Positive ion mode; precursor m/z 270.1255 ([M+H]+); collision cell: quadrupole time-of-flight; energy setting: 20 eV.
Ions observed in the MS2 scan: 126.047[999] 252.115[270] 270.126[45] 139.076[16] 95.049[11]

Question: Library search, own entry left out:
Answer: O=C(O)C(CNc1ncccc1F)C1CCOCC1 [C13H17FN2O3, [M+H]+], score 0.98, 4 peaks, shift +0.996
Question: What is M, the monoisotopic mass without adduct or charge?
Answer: 269.1176
Question: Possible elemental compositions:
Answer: C12H16FN3O3 (+2.4 ppm), C8H15N9S (+4.1 ppm), C11H21ClFNO3 (-4.4 ppm), C10H13F2N7 (-6.8 ppm); 19 CHNOPSFCl formulas within 10 ppm
Question: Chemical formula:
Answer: C12H16FN3O3
Question: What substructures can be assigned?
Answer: carboxylic acid, pyrimidine, aryl fluoride
Question: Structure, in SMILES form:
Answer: O=C(O)C(CNc1ncc(F)cn1)C1CCOCC1
